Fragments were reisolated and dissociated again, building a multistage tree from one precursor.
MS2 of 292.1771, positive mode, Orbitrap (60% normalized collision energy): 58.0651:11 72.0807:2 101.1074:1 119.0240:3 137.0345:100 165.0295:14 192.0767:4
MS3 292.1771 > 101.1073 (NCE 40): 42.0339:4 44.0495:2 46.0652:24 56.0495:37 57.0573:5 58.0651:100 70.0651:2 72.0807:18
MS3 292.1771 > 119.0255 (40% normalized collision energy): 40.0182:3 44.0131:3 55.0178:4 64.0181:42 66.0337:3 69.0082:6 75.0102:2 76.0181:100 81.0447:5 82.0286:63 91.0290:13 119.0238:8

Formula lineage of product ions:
C14H22N5O2+ -(C9H9N3O2)-> C5H13N2+
How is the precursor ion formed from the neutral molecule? [M+H]+
Which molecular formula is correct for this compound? C14H21N5O2
Top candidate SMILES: N1(C(=O)Nc2ccnc(C(=O)N(C)C)c2)CC(N(C)C)C1
